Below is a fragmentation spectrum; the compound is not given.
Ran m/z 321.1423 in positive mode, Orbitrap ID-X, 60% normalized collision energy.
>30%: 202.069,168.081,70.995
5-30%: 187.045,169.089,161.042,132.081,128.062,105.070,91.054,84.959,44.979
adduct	[M+H]+
formula	C17H21FN2OS
smiles	OCC1CC(F)CN1Cc1csc(CCc2ccccc2)n1
